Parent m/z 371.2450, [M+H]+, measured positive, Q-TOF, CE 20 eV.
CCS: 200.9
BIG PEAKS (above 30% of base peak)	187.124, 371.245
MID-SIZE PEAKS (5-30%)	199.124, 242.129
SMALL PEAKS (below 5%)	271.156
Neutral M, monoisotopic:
370.2369
Interpret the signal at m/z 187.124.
C12H15N2+
Loss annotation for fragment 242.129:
C7H15NO
What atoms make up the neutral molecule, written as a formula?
C21H30N4O2
What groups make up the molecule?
urea; benzene ring; pyrazole
Resolved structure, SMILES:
c1ccc(-n2cc(CNC(=O)NCC3CCOC3(C)C)c(C(C)C)n2)cc1
